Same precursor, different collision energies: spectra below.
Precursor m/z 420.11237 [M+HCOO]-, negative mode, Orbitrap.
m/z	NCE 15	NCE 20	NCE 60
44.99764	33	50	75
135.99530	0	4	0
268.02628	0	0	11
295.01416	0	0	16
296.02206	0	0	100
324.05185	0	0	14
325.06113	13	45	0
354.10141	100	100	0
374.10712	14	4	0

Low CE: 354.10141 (C19H17ClN3O2-) most intense. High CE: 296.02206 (C15H7ClN3O2-) most intense.
Q: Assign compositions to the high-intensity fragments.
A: 374.10712 C19H18ClFN3O2-; 354.10141 C19H17ClN3O2-; 296.02206 C15H7ClN3O2-
Q: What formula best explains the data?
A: C19H19ClFN3O2
Q: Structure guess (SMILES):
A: CCOc1cc2ncnc(NCc3c(F)cccc3Cl)c2cc1OCC
